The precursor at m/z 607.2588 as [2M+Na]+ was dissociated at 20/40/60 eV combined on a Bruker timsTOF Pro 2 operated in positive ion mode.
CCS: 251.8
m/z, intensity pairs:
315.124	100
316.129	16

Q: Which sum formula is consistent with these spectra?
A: C16H21ClN2O
